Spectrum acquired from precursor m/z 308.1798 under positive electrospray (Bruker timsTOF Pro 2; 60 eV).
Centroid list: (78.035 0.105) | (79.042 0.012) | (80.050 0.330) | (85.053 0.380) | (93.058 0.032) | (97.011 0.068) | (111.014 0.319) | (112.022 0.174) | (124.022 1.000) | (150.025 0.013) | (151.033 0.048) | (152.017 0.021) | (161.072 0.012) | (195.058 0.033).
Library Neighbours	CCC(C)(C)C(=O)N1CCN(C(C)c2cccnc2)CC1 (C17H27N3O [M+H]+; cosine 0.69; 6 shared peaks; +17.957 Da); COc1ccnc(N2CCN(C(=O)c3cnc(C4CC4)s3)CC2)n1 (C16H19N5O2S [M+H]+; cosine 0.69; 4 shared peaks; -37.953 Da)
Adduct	[M+H]+
Formula	C16H25N3OS
Fragments	195.058 C9H11N2OS+, 151.033 C7H7N2S+, 124.022 C6H6NS+, 112.022 C5H6NS+, 111.014 C5H5NS+, 85.053 C4H7NO+, 80.050 C5H6N+, 78.035 C5H4N+
Smiles	O=C(CSc1ccncc1)NCCNC1CCCCCC1
